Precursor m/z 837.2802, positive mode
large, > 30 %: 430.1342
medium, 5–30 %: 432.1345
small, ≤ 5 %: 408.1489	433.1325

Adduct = [2M+Na]+
Formula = C18H25N5O2S2
Fragments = 430.1342 C18H25N5NaO2S2+
Instrument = Bruker timsTOF Pro 2
Collision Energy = 20 eV
Ccs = 276.1
